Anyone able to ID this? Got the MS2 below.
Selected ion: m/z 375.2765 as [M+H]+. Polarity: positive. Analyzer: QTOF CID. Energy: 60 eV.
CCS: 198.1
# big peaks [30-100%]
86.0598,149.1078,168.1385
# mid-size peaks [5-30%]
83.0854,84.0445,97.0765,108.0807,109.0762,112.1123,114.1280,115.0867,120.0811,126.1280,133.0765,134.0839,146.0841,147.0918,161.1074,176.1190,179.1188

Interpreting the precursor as [M+H]+ gives M = 375.2765 - 1.0073, i.e. 374.2692 Da.
Entry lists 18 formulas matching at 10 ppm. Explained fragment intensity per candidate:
C21H34N4O2 +2.8 ppm, 100%
C14H31FN10O +6.9 ppm, 88%
C26H34N2 -8.0 ppm, 66%
C17H30N10 +10.0 ppm, 69%
Most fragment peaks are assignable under C21H34N4O2, so it is kept (+2.8 ppm, RDBE 7).
What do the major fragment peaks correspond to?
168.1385 C10H18NO+, loss of C11H17N3O
161.1074 C10H13N2+, loss of C11H22N2O2
149.1078 C9H13N2+, loss of C12H22N2O2
114.1280 C7H16N+, loss of C14H19N3O2
86.0598 C4H8NO+, loss of C17H27N3O
84.0445 C4H6NO+, loss of C17H29N3O
83.0854 C6H11+, loss of C15H24N4O2
Fragments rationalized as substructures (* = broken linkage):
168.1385 *C(=O)CCN(C)C1CCCCC1
114.1280 *N(C)C1CCCCC1
86.0598 *C(=O)CCN(*)C
84.0445 *C(=O)CCN(*)C
Taken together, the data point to C1CN(C(=O)CCN(C)C2CCCCC2)C2(CCOCC2)c2ncn(C)c21 (C21H34N4O2).
